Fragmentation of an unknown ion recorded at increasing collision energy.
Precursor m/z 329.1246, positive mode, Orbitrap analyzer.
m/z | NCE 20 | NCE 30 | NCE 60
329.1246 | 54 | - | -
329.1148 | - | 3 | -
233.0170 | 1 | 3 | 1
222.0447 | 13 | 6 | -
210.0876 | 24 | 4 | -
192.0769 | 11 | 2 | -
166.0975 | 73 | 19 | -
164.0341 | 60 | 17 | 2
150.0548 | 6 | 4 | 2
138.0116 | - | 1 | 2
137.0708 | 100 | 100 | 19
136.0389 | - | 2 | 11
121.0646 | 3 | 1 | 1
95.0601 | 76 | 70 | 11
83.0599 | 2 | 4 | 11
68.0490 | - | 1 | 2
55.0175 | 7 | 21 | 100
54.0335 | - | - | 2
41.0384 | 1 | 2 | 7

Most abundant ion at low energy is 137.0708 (C7H9N2O+); at high energy it is 55.0175 (C3H3O+).
Question: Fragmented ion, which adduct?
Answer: [M+H]+
Question: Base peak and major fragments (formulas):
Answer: 192.0769 C9H10N3O2+, 166.0975 C8H12N3O+, 164.0341 C8H6NO3+, 137.0708 C7H9N2O+, 136.0389 C7H6NO2+, 95.0601 C5H7N2+, 83.0599 C4H7N2+, 55.0175 C3H3O+
Question: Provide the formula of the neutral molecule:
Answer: C16H16N4O4
Question: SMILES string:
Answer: O=C(Nc1ccc2c(c1)OCO2)N1CC(c2nc(C3CC3)no2)C1
